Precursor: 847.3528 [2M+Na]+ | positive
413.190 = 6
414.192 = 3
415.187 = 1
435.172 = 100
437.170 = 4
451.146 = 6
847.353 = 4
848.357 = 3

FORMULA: C23H28N2O3S
INSTRUMENT: Bruker timsTOF Pro 2
COLLISION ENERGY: 20 eV
CCS: 287.3
